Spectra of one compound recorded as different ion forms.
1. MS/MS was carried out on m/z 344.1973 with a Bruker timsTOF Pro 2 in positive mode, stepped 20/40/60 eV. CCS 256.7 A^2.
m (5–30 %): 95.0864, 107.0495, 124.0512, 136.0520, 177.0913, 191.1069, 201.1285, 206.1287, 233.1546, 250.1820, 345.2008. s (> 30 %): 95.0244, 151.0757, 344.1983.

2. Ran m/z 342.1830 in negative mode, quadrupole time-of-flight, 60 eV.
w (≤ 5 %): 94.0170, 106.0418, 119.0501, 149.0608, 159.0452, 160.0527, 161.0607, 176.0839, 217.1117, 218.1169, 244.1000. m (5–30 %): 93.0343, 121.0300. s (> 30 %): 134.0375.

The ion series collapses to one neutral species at 343.1900 from 344.1973 as [M+H]+; 343.1903 from 342.1830 as [M-H]-.
Q: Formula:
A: C19H25N3O3
Q: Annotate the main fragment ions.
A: from the [M-H]- precursor, 149.0608 C9H9O2-, 134.0375 C6H4N3O-, 121.0300 C7H5O2-, 93.0343 C6H5O-
Q: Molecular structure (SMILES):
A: COc1ccc(CCC2CCCCN2C(=O)c2cc[nH]n2)cc1OC
